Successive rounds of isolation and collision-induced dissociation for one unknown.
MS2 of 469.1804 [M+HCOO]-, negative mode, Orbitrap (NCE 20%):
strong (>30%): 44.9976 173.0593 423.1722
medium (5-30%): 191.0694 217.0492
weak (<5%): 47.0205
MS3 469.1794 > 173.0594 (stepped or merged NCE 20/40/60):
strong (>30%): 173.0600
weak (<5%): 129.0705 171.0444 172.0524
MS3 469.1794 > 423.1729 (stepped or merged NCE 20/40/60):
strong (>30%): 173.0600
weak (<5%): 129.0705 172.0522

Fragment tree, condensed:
C25H29N2O5S- -(CH2O2)-> C24H27N2O3S-
Q: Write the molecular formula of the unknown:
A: C24H28N2O3S
Q: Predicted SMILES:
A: Cc1cc(C)c2c(=O)cc(C(=O)NCC(c3cccs3)N3CCCCCC3)oc2c1
